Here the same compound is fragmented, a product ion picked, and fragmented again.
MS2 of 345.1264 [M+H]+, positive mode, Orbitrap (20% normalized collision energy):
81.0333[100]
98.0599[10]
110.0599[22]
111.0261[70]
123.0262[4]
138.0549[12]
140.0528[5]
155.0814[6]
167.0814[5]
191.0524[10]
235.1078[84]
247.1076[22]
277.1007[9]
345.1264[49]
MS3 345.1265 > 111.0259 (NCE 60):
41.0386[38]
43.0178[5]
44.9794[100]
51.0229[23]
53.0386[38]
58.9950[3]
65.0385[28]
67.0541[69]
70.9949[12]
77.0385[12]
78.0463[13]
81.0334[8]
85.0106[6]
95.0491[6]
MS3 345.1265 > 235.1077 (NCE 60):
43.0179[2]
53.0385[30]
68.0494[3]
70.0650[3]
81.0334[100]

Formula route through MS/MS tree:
C18H21N2O3S+ -(C12H14N2O3)-> C6H7S+
C18H21N2O3S+ -(C6H6S)-> C12H15N2O3+
{"formula": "C18H20N2O3S", "smiles": "Cc1noc(C)c1CC(=O)N(CCc1cccs1)Cc1ccoc1"}
